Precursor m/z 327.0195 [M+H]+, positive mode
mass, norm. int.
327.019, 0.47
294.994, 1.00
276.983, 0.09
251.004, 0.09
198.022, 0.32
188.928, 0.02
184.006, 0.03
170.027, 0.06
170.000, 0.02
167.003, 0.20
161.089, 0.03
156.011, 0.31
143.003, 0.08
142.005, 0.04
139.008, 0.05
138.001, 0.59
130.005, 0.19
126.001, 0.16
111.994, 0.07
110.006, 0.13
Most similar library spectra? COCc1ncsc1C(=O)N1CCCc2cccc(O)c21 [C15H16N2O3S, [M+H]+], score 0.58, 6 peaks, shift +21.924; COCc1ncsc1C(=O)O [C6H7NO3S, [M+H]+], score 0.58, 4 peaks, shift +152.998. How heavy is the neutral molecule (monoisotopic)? 326.0128. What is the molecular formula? C13H11ClN2O4S. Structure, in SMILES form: c1c(Cl)cncc1OCC(=O)Nc1ccsc1C(=O)OC. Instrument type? Orbitrap ID-X. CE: NCE 20/30/60 merged.
